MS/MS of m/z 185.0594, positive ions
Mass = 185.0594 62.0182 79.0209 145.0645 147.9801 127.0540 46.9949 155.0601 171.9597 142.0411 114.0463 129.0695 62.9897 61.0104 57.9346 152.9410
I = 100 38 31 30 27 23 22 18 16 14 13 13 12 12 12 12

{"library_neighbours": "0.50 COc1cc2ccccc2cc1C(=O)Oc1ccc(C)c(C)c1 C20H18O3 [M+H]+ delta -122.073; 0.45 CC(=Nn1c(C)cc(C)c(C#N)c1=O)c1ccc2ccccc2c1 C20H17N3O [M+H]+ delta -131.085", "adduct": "[M+H-H2O]+", "candidate_formulas": "C12H10O3 (-1.5 ppm), C7H11ClN4O (+2.7 ppm), C4H12ClFN4O2 (-2.9 ppm), C5H10N6OS (-4.9 ppm), C7H10F4O2 (+4.9 ppm); 7 CHNOPSFCl formulas within 5 ppm", "formula": "C12H10O3", "fragments": "145.0645 C10H9O+; 142.0411 C10H6O+; 127.0540 C10H7+", "groups": "carboxylic acid; methoxy; benzene ring", "name": "3-Methoxy-2-naphthoic acid", "smiles": "COc1cc2ccccc2cc1C(=O)O", "instrument": "Orbitrap ID-X", "collision_energy": "stepped or merged NCE 20/30/60"}
